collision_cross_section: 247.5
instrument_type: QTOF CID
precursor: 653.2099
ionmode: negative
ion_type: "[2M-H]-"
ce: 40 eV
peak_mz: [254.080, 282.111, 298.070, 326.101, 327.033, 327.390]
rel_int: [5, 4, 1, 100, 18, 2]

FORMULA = C16H16F3NO3
RDBE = 8
SMILES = O=C(NC1(C(=O)O)CCC1)C1CC1c1ccccc1C(F)(F)F
NAME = 1-{2-[2-(trifluoromethyl)phenyl]cyclopropaneamido}cyclobutane-1-carboxylic acid
